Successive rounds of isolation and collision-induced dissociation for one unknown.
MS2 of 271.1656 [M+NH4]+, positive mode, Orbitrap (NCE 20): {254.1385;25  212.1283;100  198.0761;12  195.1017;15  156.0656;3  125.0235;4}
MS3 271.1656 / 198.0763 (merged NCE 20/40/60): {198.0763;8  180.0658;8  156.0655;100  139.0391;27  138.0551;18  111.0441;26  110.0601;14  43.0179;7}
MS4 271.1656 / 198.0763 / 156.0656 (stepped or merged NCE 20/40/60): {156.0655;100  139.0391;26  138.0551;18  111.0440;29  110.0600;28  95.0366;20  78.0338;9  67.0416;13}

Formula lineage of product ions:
C13H23N2O4+, minus C4H11N gives C9H12NO4+, minus C2H2O gives C7H10NO3+
{"formula": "C13H19NO4", "class": "Pyrans / Pyranones and derivatives", "np_class": "Polyketides > Cyclic polyketides > 2-pyrone derivatives", "smiles": "O=c1cc(OC)cc(C(NC(C)=O)C(C)CC)o1", "name": "Campyrone A", "reported_from": "Aspergillus niger"}
